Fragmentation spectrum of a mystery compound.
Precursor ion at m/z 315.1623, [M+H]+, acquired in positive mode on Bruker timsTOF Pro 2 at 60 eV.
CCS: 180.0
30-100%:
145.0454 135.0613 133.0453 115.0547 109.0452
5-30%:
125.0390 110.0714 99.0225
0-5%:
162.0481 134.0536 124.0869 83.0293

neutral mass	314.1543
fragments	145.0454 C10H6F+; 135.0613 C9H8F+; 133.0453 C9H6F+; 115.0547 C9H7+; 109.0452 C7H6F+
formula	C17H19FN4O
rdbe	10
groups	amide; benzene ring; aryl fluoride
smiles	CCc1nnc2n1CCN(C(=O)C1CC1c1ccc(F)cc1)C2
name	3-ethyl-7-[2-(4-fluorophenyl)cyclopropanecarbonyl]-5H,6H,7H,8H-[1,2,4]triazolo[4,3-a]pyrazine
